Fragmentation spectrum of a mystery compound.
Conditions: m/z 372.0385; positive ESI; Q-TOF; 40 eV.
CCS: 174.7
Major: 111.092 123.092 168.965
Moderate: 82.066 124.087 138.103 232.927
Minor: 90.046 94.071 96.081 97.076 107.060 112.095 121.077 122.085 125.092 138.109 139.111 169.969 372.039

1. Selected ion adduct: [M+H]+
2. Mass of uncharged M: 371.0303
3. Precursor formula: C14H19BrN3O2S+
4. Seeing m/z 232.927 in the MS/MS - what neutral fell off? C7H13N3
5. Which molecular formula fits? C14H18BrN3O2S
6. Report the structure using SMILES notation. Cc1nn(C)c(C)c1CNS(=O)(=O)c1cccc(Br)c1C
